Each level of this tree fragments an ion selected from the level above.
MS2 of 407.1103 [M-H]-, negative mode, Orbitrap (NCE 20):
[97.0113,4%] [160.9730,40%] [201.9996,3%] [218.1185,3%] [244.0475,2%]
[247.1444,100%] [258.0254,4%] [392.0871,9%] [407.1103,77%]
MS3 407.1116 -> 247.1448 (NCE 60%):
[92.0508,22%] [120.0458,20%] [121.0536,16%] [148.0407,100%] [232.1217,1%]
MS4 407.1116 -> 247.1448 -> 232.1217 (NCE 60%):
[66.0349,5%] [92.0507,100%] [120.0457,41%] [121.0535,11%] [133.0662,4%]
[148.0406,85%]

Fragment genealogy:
C19H23N2O4S2- -(C5H4O2S2)-> C14H19N2O2- -(CH3)-> C13H16N2O2-
Question: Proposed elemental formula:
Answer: C19H24N2O4S2
Question: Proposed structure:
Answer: COc1ccc(NC(=O)C2CCCN(S(=O)(=O)c3ccc(C)s3)C2)cc1C
